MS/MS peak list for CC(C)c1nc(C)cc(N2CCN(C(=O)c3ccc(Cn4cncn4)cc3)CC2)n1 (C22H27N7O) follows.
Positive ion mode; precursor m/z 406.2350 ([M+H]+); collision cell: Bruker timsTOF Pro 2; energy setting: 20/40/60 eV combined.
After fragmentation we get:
Tall | 186.0668 [C10H8N3O+] / 406.2354 [C22H28N7O+]
Medium | 89.0387 [C7H5+] / 91.0542 [C7H7+] / 104.0497 [C7H6N+] / 119.0495 [C8H7O+] / 164.1194 [C9H14N3+] / 176.1179 [C10H14N3+] / 178.1344 [C10H16N3+] / 190.1336 [C11H16N3+] / 218.1532 / 219.1605 [C12H19N4+] / 255.1242 [C14H15N4O+] / 337.2015 [C20H25N4O+]
Short | 131.0566 / 158.0695
